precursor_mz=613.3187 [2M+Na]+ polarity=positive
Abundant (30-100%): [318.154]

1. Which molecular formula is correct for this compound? C13H21N5O3
2. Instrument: Bruker timsTOF Pro 2
3. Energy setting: 20 eV
4. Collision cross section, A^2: 242.0
